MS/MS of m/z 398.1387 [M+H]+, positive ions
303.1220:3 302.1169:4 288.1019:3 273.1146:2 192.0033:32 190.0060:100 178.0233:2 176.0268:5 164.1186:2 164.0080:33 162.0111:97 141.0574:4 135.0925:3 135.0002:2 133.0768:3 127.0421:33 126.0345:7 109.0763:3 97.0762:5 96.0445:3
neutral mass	397.1306
candidate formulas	C14H25Cl2F4N3O (+0.9 ppm), C20H20ClN5O2 (+2.2 ppm), C14H19N7O7 (-8.0 ppm); 136 CHNOPSFCl formulas within 10 ppm
formula	C20H20ClN5O2
smiles	Cc1c(C2C(NC(=O)c3c(Cl)ccc4ccncc34)CC(=O)N2C)cnn1C
instrument	Bruker timsTOF Pro 2
collision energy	60 eV
ccs	191.0
